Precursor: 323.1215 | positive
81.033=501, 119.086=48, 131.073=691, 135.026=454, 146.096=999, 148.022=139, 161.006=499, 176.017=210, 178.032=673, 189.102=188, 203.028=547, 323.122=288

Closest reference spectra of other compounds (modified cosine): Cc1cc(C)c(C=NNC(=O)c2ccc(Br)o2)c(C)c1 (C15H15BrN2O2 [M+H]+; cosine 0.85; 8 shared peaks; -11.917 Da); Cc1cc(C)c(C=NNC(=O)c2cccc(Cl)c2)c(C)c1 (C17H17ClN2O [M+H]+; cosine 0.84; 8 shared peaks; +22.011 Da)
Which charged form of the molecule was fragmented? [M+H]+
Neutral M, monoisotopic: 322.1140
Possible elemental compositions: C19H18N2OS (+0.7 ppm), C14H21F2O4P (-1.0 ppm), C16H19FN2O2S (-2.8 ppm), C10H18F4N2O5 (-3.0 ppm), C14H18F4N2S (+4.8 ppm); 32 CHNOPSFCl formulas within 5 ppm
Top-ranked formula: C19H18N2OS
Give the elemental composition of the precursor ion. C19H19N2OS+
Fragment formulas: 203.028 C10H7N2OS+, 189.102 C11H13N2O+, 178.032 C9H8NOS+, 176.017 C9H6NOS+, 161.006 C9H5OS+, 146.096 C10H12N+, 135.026 C8H7S+, 131.073 C9H9N+
Structure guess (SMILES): Cc1cc(C)c(C=NNC(=O)c2csc3ccccc23)c(C)c1
What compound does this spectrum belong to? N'-(mesitylmethylene)-1-benzothiophene-3-carbohydrazide
Which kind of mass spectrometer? Orbitrap ID-X
Energy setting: NCE 30
